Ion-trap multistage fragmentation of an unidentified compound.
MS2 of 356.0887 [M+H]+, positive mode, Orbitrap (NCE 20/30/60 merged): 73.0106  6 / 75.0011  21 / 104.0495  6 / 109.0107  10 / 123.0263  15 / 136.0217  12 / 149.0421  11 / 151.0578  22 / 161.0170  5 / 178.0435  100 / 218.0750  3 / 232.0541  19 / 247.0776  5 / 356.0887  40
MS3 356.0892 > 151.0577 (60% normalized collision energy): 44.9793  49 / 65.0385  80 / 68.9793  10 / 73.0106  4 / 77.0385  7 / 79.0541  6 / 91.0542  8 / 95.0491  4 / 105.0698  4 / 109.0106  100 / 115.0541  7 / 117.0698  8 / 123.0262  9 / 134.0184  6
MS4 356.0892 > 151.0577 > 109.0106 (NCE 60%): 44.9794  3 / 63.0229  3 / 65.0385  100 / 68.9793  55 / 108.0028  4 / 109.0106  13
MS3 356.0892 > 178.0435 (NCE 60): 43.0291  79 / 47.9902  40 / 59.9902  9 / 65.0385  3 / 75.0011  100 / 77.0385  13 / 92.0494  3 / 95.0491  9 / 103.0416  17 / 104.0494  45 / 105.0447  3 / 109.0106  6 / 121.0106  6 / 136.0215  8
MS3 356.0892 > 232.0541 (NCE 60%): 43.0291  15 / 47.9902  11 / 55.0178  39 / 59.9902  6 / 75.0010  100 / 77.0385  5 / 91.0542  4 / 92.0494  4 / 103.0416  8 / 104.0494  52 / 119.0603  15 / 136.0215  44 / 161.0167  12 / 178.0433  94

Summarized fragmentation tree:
C18H18N3OS2+ -(C9H7N3OS)-> C9H11S+ -(C3H6)-> C6H5S+
C18H18N3OS2+ -(C10H10OS)-> C8H8N3S+
C18H18N3OS2+ -(C7H8S)-> C11H10N3OS+
What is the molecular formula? C18H17N3OS2. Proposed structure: CCC(Sc1ccccc1)C(=O)Nc1nnc(-c2ccccc2)s1.
